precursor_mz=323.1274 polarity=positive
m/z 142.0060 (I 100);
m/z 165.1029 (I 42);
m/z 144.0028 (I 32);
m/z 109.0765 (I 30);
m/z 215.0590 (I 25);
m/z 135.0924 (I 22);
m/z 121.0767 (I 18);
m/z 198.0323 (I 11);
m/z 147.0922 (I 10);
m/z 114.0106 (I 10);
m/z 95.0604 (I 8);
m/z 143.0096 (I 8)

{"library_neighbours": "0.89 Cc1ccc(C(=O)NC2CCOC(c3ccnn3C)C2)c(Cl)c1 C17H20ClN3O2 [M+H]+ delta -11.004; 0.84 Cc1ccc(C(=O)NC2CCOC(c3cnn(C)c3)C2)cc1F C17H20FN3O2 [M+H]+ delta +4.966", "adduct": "[M+H]+", "formula": "C15H19ClN4O2", "fragments": "215.0590 C9H12ClN2O2+, 165.1029 C9H13N2O+, 142.0060 C6H5ClNO+, 135.0924 C8H11N2+, 109.0765 C6H9N2+", "smiles": "Cn1cc(C2CC(NC(=O)c3cc(Cl)cn3C)CCO2)cn1", "instrument": "Bruker timsTOF Pro 2", "collision_energy": "stepped 20/40/60 eV", "ccs": "185.4"}
